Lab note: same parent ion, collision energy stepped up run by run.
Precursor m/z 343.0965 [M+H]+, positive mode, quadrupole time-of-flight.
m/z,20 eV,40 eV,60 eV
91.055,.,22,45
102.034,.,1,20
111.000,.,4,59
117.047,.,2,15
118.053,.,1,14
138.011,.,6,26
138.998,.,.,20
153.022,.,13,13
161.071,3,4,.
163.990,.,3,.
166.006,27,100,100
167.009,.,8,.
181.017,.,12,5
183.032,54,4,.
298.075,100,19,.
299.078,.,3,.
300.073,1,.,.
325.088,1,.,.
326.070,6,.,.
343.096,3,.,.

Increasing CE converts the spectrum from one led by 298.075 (C16H13ClN3O+) to one led by 166.006 (C8H5ClNO+).
Fragments: 298.075 C16H13ClN3O+, 183.032 C8H8ClN2O+, 181.017 C8H6ClN2O+, 166.006 C8H5ClNO+, 153.022 C7H6ClN2+, 138.011 C7H5ClN+, 118.053 C7H6N2+, 111.000 C6H4Cl+
Formula: C17H15ClN4O2
Smiles: NC(=O)c1cc(Cl)ccc1NCc1nnc(Cc2ccccc2)o1
